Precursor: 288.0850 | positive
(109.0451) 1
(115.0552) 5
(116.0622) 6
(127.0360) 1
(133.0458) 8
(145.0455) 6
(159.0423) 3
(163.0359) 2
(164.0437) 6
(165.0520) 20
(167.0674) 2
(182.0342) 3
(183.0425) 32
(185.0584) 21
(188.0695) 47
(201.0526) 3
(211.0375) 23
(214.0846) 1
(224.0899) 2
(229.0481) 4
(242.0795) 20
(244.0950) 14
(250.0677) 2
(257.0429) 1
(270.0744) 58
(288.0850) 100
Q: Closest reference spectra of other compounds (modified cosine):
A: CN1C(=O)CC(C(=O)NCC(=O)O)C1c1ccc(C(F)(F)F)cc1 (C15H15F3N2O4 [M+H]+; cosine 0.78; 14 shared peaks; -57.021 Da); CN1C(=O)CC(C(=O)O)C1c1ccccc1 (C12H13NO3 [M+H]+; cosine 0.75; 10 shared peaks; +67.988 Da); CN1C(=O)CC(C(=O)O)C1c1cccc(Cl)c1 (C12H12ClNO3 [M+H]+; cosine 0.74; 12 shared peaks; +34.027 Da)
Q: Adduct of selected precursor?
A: [M+H]+
Q: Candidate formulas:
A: C6H12F3N7OS (+0.4 ppm), C9H22NO3PS2 (-0.5 ppm), C13H12F3NO3 (+2.8 ppm), C6H18ClN7S2 (+8.2 ppm), C8H19ClN3O4P (-8.5 ppm); 41 CHNOPSFCl formulas within 10 ppm
Q: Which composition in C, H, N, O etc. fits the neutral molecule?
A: C13H12F3NO3
Q: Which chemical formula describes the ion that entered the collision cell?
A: C13H13F3NO3+
Q: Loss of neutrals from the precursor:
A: H2O (water) to 270.0744
Q: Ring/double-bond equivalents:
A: 7
Q: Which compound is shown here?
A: rac-(2R,3R)-1-methyl-5-oxo-2-[4-(trifluoromethyl)phenyl]pyrrolidine-3-carboxylic acid
Q: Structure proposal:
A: CN1C(=O)CC(C(=O)O)C1c1ccc(C(F)(F)F)cc1
Q: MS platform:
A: Bruker timsTOF Pro 2
Q: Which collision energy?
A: 20/40/60 eV combined
